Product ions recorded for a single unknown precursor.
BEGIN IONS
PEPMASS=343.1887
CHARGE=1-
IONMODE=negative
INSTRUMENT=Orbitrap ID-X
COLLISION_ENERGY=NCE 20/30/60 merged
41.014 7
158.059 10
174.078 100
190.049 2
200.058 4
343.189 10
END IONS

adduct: [M-H]-
formula: C17H24N6O2
smiles: COCCC1(NC(=O)NCc2nc(-c3ccccn3)n[nH]2)CCCC1
